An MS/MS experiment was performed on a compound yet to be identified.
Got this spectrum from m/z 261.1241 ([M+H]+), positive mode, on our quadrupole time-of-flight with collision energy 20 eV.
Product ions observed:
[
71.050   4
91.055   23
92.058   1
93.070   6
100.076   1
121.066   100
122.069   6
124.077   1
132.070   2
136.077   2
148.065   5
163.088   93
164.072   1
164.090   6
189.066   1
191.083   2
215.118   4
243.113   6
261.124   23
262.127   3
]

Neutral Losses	H2O (water) to 243.113
Formula	C14H16N2O3
Smiles	c1cccc(Cc2noc(C3CCCO3)n2)c1OC
